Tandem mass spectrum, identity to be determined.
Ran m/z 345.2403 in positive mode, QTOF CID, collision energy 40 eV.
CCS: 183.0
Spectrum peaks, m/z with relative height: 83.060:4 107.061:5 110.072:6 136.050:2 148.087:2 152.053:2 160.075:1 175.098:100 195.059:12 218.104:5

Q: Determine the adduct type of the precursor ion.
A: [M+H]+
Q: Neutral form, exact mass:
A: 344.2325
Q: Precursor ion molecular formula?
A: C18H29N6O+
Q: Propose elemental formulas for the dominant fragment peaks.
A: 175.098 C9H11N4+, 110.072 C5H8N3+, 107.061 C6H7N2+
Q: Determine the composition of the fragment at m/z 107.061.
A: C6H7N2+
Q: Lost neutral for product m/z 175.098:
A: C9H18N2O
Q: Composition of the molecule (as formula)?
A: C18H28N6O
Q: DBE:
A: 8
Q: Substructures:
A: urea, imidazole
Q: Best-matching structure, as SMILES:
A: Cn1ccnc1C(NC(=O)NC1(C)C(C)(C)C1(C)C)c1nccn1C
